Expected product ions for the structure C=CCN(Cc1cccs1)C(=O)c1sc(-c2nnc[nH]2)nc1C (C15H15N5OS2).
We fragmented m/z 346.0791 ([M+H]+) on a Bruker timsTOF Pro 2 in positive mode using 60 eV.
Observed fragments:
   peak_mz  Intensity assignment
    70.995         27
    72.003          9
    95.036         44
    97.011        100     C5H5S+
   111.997         29
   112.022         11    C5H6NS+
   125.005         12    C6H5OS+
   134.020          4     C8H6S+
   152.029          4
   165.023          9   C6H5N4S+
   166.031         10   C8H8NOS+
   167.039         11   C6H7N4S+
   191.039          7
   193.018         11  C7H5N4OS+
   193.055          9
   234.046          6  C9H8N5OS+
Ion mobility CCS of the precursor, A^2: 178.3
